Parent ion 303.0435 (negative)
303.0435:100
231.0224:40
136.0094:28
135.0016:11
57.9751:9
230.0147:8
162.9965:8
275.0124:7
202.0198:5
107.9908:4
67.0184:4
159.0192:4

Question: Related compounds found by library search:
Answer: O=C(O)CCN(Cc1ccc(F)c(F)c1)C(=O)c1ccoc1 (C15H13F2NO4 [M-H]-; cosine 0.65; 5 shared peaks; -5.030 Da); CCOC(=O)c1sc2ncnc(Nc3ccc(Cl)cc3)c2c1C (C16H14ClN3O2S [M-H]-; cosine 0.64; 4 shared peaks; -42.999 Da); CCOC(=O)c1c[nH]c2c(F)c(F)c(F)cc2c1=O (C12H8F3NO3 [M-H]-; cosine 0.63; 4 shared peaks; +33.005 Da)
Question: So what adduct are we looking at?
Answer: [M-H]-
Question: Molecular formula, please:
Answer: C14H12N2O4S
Question: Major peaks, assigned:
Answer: 275.0124 C12H7N2O4S-, 231.0224 C11H7N2O2S-, 230.0147 C11H6N2O2S-, 162.9965 C7H3N2OS-, 136.0094 C6H4N2S-, 135.0016 C6H3N2S-, 67.0184 C4H3O-
Question: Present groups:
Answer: ester, amide, nitrile, furan, thiophene
Question: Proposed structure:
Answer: CCOC(=O)c1sc(NC(=O)c2ccco2)c(C#N)c1C
Question: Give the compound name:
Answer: ethyl 4-cyano-5-(2-furoylamino)-3-methylthiophene-2-carboxylate
Question: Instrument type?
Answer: Orbitrap ID-X
Question: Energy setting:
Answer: merged NCE 20/45/60
